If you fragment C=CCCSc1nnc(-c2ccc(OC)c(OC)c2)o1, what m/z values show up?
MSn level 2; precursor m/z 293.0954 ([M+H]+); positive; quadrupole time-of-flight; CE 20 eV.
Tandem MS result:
85.0102|4% <C4H5S+>; 87.0262|31% <C4H7S+>; 163.0632|2%; 164.0709|5%; 165.0550|40%; 181.0736|4%; 190.0505|7% <C10H8NO3+>; 196.0439|2%; 207.0763|3% <C10H11N2O3+>; 223.0297|2%; 224.0368|4%; 239.0490|36% <C10H11N2O3S+>; 241.0464|3%; 251.0491|9% <C11H11N2O3S+>; 265.0643|5% <C12H13N2O3S+>; 278.0719|2% <C13H14N2O3S+>; 293.0960|100% <C14H17N2O3S+>
Ion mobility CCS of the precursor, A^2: 170.6
